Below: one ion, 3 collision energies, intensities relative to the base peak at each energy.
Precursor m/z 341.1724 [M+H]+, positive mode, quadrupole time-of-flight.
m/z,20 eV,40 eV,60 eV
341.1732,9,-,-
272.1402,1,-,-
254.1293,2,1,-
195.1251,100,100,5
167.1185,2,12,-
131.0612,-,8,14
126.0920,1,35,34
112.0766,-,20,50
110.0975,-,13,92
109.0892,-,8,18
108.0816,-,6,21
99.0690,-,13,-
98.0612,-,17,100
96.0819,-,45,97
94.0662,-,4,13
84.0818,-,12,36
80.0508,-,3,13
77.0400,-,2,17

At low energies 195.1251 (C9H15N4O+) dominates the spectrum; 98.0612 (C5H8NO+) does so at high energies.
Annotate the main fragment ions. 195.1251 C9H15N4O+, 131.0612 C8H7N2+, 126.0920 C7H12NO+, 112.0766 C6H10NO+, 110.0975 C7H12N+, 109.0892 C7H11N+, 108.0816 C7H10N+, 98.0612 C5H8NO+
Best-fit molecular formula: C17H20N6O2
Molecular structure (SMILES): C(c1nc(-c2ccccc2)no1)N1CCCC(O)(Cn2ccnn2)C1
Proposed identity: 1-[(3-phenyl-1,2,4-oxadiazol-5-yl)methyl]-3-[(1H-1,2,3-triazol-1-yl)methyl]piperidin-3-ol
